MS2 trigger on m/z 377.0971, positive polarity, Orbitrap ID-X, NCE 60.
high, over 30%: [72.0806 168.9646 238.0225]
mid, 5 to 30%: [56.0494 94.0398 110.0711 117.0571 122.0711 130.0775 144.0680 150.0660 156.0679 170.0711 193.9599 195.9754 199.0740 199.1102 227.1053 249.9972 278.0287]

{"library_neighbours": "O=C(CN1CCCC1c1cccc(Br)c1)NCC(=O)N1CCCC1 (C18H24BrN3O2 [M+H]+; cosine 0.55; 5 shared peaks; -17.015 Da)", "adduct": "[M+H]+", "formula": "C17H21BrN4O", "smiles": "CCn1cc(NC(=O)C(c2ccc(Br)cc2)N2CCCC2)cn1"}
